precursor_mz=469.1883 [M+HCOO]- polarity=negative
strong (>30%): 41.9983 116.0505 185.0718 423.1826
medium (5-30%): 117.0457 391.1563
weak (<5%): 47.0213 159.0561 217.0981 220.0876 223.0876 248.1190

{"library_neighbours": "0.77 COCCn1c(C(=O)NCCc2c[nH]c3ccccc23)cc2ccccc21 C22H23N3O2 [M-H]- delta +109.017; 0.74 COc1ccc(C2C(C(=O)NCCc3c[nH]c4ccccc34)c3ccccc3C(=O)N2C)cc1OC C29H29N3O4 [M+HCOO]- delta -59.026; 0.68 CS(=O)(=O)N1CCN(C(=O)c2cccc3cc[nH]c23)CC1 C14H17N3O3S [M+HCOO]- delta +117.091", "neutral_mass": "424.1899", "formula": "C26H24N4O2", "fragments": "423.1826 C26H23N4O2-, 391.1563 C25H19N4O-, 185.0718 C11H9N2O-, 116.0505 C8H6N-, 41.9983 CNO-", "diagnostic_ions": "41.9983 = cyanate", "name": "N-[1H-benzimidazol-2-yl(phenyl)methyl]-1-(2-methoxyethyl)-1H-indole-2-carboxamide", "smiles": "COCCn1c(C(=O)NC(c2ccccc2)c2nc3ccccc3[nH]2)cc2ccccc21", "instrument": "Orbitrap ID-X, MSn scans merged into one pseudo-MS2", "collision_energy": "stepped or merged NCE 15/20/40/60"}
